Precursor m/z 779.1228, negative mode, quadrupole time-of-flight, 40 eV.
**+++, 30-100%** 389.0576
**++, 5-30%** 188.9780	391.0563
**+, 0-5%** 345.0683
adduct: [2M-H]-
neutral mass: 390.0652
formula: C15H19ClN2O6S
smiles: O=C(C)NCC1CN(S(=O)(=O)c2cc(C(=O)O)cc(C)c2Cl)CCO1
